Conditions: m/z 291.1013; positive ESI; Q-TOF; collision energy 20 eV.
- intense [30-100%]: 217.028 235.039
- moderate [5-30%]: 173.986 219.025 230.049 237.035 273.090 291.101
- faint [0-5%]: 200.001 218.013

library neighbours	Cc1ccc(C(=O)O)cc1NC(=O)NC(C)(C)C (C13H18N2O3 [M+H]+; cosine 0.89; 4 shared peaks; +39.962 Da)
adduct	[M+H]+
formula	C11H18N2O5S
fragments	273.090 C11H17N2O4S+, 235.039 C7H11N2O5S+, 230.049 C9H12NO4S+, 217.028 C7H9N2O4S+, 173.986 C5H4NO4S+
smiles	CC(C)(C)NS(=O)(=O)c1ccc(C(=O)NCCO)o1
